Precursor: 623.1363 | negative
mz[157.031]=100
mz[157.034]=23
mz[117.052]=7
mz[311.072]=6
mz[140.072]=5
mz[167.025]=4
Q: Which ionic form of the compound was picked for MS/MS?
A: [2M-H]-
Q: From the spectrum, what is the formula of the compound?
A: C12H16N4O2S2
Q: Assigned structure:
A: CCCn1c(O)nnc1SCC(=O)NCc1cccs1
Q: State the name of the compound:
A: 2-[(5-hydroxy-4-propyl-4H-1,2,4-triazol-3-yl)sulfanyl]-N-[(thiophen-2-yl)methyl]acetamide
Q: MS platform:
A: Bruker timsTOF Pro 2
Q: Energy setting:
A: 60 eV
Q: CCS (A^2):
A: 234.1
